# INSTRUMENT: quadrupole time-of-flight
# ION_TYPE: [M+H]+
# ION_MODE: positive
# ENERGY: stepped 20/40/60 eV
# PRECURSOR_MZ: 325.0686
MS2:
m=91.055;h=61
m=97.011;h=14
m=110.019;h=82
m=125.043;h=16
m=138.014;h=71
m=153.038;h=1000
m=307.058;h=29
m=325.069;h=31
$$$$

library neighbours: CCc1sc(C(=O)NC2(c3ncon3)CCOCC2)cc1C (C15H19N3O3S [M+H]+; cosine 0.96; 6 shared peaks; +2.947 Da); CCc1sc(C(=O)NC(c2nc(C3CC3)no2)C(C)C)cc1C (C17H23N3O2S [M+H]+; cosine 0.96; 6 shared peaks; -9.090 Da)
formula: C14H16N2O3S2
precursor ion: C14H17N2O3S2+
fragments: 153.038 C8H9OS+, 138.014 C7H6OS+, 110.019 C6H6S+
rdbe: 8
groups: carboxylic acid; amide; thiophene; thiazole
smiles: CCc1sc(C(=O)NCc2nc(C(=O)O)c(C)s2)cc1C
